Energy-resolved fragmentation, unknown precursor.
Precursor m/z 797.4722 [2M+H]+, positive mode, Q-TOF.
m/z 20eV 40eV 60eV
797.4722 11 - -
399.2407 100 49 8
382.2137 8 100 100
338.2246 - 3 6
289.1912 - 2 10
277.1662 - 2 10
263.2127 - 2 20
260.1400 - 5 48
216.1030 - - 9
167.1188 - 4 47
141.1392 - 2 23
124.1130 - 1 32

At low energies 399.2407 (C22H31N4O3+) dominates the spectrum; 382.2137 (C22H28N3O3+) does so at high energies.
1. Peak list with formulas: 399.2407 C22H31N4O3+, 382.2137 C22H28N3O3+, 277.1662 C14H21N4O2+, 263.2127 C16H27N2O+, 260.1400 C14H18N3O2+, 167.1188 C9H15N2O+, 141.1392 C8H17N2+, 124.1130 C8H14N+
2. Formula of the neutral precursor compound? C22H30N4O3
3. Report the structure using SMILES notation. NC(=O)c1c[nH]c(C(=O)N2CCC(C3(NC(=O)CC4CC4C4CC4)CC3)CC2)c1
